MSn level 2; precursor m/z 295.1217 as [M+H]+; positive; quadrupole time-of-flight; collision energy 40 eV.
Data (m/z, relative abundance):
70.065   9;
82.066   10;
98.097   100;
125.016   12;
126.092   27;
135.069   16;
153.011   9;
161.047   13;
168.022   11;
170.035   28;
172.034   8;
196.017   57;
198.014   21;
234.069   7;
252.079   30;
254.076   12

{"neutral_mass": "294.1135", "precursor_ion": "C15H20ClN2O2+", "diagnostic_ions": "125.016 = chlorobenzyl", "formula": "C15H19ClN2O2", "smiles": "CC1NCCCC1C(=O)Nc1cc(Cl)cc2c1OCC2"}
